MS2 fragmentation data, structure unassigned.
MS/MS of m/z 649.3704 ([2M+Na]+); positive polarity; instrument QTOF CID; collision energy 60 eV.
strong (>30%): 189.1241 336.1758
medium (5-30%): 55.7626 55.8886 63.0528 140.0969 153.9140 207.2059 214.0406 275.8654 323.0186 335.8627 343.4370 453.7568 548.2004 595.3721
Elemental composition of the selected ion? C34H46N10NaO2+. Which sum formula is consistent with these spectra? C17H23N5O. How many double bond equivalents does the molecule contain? 9. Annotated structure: Cc1cnn(C2CCCN(C(=O)c3cccnc3N(C)C)C2)c1.
